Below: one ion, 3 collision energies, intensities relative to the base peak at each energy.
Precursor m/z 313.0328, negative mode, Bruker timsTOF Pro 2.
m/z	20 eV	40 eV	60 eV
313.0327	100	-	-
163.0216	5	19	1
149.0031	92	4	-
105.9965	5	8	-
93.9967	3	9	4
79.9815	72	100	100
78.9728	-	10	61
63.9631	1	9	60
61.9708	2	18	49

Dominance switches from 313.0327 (C12H13N2O4S2-) to 79.9815 (H2NO2S-) across the collision energy range.
Note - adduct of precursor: [M-H]-. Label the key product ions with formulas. 163.0216 C9H7OS-, 149.0031 C3H5N2O3S-, 79.9815 H2NO2S-, 78.9728 HNO2S-, 63.9631 O2S-, 61.9708 NOS-. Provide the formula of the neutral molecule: C12H14N2O4S2. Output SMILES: Cc1ccc(-c2ccc(C(=O)NCCS(N)(=O)=O)s2)o1.
